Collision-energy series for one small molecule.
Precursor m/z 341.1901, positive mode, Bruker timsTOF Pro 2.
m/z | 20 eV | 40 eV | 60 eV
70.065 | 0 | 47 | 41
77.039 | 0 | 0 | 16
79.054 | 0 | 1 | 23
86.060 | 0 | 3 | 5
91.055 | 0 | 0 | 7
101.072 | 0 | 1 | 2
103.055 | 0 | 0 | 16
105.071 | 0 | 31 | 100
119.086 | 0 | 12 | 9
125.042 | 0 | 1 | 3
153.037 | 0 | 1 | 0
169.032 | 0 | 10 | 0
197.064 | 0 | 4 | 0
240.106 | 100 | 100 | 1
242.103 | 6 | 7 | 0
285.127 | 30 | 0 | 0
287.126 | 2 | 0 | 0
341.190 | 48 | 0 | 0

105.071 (C8H9+) becomes the base peak at high energy, while 240.106 (C12H18NO2S+) holds that role at low energy.
Q: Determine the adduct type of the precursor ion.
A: [M+H]+
Q: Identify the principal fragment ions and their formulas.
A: 285.127 C13H21N2O3S+, 240.106 C12H18NO2S+, 169.032 C8H9O2S+, 105.071 C8H9+, 103.055 C8H7+, 77.039 C6H5+, 70.065 C4H8N+
Q: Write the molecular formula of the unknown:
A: C17H28N2O3S
Q: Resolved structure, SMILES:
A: c1cc(C)c(S(=O)(=O)CCN(C)CC(=O)NC(C)(C)C)cc1C
